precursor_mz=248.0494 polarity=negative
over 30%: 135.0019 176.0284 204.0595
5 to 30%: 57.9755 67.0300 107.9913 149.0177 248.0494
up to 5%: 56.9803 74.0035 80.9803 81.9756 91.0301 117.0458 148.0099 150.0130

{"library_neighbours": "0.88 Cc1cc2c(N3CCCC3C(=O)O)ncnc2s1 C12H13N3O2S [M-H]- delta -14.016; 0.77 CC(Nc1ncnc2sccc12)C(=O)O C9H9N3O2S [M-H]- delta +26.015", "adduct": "[M-H]-", "formula": "C11H11N3O2S", "neutral_losses": "CO2 (carbon dioxide) to 204.0595", "smiles": "O=C(O)C1CCCN1c1ncnc2sccc12", "name": "1-{thieno[2,3-d]pyrimidin-4-yl}pyrrolidine-2-carboxylic acid", "instrument": "Orbitrap ID-X, MSn scans merged into one pseudo-MS2", "collision_energy": "stepped or merged NCE 20/30/40/60"}
